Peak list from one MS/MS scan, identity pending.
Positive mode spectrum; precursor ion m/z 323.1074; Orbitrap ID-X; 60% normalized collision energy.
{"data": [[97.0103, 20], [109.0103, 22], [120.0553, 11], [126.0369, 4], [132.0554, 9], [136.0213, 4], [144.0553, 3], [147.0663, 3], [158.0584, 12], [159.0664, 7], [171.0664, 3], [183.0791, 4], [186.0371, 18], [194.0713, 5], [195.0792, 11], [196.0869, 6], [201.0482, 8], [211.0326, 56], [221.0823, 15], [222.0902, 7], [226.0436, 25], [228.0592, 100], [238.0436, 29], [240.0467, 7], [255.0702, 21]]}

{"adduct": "[M+H]+", "formula": "C16H14N6S", "smiles": "c1cnc2ncnc(NCC(c3ccsc3)n3cccn3)c2c1"}
